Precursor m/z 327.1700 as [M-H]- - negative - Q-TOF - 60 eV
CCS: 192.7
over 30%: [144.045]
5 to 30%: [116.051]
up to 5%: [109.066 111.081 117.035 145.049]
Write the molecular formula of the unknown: C19H24N2O3
Output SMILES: CC1CCCCC1OCCNC(=O)c1cc2ccccc2c(=O)[nH]1
Compound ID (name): N-{2-[(2-methylcyclohexyl)oxy]ethyl}-1-oxo-1,2-dihydroisoquinoline-3-carboxamide
